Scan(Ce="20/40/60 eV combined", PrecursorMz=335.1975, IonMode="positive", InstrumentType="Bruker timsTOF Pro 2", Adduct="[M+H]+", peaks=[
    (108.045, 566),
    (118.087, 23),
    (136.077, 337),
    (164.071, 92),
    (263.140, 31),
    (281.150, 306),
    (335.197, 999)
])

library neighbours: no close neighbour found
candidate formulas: C15H27FN2O5 (-0.5 ppm), C17H31ClO4 (-2.6 ppm), C18H26N2O4 (+2.9 ppm); 28 CHNOPSFCl formulas within 10 ppm
formula: C18H26N2O4
smiles: C(C)Oc1ccc(CC(=O)N2CCOC(COCC3CC3)C2)nc1
